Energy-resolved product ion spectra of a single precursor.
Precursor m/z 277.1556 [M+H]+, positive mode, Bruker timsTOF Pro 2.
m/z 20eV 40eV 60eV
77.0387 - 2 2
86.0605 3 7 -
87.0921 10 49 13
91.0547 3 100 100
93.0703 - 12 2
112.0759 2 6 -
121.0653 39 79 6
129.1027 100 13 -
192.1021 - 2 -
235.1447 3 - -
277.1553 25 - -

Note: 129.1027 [C6H13N2O+] is the top peak at low CE, replaced by 91.0547 [C7H7+] once the energy is high.
FRAGMENTS: 129.1027 C6H13N2O+; 121.0653 C8H9O+; 93.0703 C7H9+; 91.0547 C7H7+; 87.0921 C4H11N2+
FORMULA: C15H20N2O3
SMILES: COc1ccccc1CC(=O)N1CCN(C(C)=O)CC1
